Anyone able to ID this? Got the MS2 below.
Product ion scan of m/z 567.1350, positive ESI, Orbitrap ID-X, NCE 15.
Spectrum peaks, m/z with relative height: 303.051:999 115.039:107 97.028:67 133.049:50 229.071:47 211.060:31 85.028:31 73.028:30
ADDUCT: [M+H]+
NEUTRAL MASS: 566.1272
PRECURSOR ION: C25H27O15+
FRAGMENTS: 303.051 C15H11O7+, 229.071 C10H13O6+, 133.049 C5H9O4+, 115.039 C5H7O3+, 97.028 C5H5O2+
FORMULA: C25H26O15
RDBE: 13
CLASS: Flavonoids / Flavonoid glycosides
NP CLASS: Shikimates and Phenylpropanoids > Flavonoids > Flavonols
GROUPS: phenol; alcohol; glycoside; benzene ring
SMILES: C1(O)C(OC2C(Oc3c(-c4ccc(O)c(O)c4)oc4cc(O)cc(O)c4c3=O)OC(CO)C2O)OCC(O)C1O
NAME: Quercetin 3-xylosyl-(1->2)-alpha-L-arabinofuranoside
